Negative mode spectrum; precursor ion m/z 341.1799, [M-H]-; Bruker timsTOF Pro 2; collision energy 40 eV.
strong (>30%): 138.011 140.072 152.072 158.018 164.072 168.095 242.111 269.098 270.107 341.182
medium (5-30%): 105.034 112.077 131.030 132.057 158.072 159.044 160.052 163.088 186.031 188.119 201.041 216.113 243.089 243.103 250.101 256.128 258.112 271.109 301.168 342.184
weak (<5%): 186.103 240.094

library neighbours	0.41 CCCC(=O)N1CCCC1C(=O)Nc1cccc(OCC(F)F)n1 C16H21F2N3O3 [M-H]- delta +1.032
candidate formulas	C18H28ClFN2O (-0.7 ppm), C16H24F2N4O2 (+1.3 ppm), C19H26N4S (-1.9 ppm); 41 CHNOPSFCl formulas within 10 ppm
formula	C16H24F2N4O2
fragments	270.107 C12H14F2N3O2-; 269.098 C12H13F2N3O2-; 158.018 C5H2F2N3O-
groups	amide, lactam, pyrazole
smiles	CC(C)Cn1cc(NC(=O)C2CC(=O)N(C(C)C)C2)c(C(F)F)n1
